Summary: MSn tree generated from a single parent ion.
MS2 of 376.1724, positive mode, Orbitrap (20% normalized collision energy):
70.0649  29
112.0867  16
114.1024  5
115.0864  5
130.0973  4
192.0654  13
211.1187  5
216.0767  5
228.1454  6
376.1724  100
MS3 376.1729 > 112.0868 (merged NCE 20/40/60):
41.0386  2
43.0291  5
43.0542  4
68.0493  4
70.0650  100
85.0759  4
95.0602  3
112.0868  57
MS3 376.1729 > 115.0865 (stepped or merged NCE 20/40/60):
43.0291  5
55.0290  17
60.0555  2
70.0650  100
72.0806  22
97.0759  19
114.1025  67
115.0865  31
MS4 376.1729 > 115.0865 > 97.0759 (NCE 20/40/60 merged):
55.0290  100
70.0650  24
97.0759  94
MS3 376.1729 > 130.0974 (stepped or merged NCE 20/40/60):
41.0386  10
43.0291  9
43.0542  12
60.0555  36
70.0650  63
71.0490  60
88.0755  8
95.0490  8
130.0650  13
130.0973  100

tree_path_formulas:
C16H22N7O4+ -(C11H12N4O4)-> C5H10N3+
C16H22N7O4+ -(C11H11N5O3)-> C5H11N2O+ -(H2O)-> C5H9N2+
C16H22N7O4+ -(C11H10N4O3)-> C5H12N3O+
By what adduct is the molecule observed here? [M+H]+. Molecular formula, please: C16H21N7O4. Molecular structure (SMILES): NC(N)=NCCCC(NC(=O)CCn1nnc2ccccc2c1=O)C(=O)O.
